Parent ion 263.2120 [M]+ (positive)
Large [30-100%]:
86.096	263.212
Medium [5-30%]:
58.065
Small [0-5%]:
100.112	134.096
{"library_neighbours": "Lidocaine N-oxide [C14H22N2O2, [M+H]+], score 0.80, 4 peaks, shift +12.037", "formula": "C16H27N2O+", "class": "Carboxylic acids and derivatives / Amino acids, peptides, and analogues", "groups": "amide, quaternary ammonium, benzene ring", "smiles": "CC[N+](CC)(CC)CC(=O)Nc1c(C)cccc1C", "instrument": "Orbitrap ID-X, MSn scans merged into one pseudo-MS2", "collision_energy": "NCE 20/40/45/60 merged"}
